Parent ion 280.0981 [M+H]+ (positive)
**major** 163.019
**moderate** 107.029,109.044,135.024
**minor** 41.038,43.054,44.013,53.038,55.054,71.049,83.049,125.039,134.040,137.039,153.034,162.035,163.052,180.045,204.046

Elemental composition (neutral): C14H14FNO4. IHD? 8. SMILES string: O=C(NC1(CO)CCOC1)c1cc(F)cc2ccoc12. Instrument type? Orbitrap ID-X. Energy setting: 60% (normalized).
